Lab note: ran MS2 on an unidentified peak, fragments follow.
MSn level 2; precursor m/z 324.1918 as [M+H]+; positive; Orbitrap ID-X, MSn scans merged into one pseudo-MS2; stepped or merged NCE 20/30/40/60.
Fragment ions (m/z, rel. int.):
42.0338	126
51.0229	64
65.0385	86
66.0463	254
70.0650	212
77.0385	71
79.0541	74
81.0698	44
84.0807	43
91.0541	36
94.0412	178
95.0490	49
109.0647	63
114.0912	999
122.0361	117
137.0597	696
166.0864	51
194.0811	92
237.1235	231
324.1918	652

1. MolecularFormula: C16H25N3O4
2. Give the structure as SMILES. COc1cccc(CNCCN2CCOCC2)c1OCC(N)=O
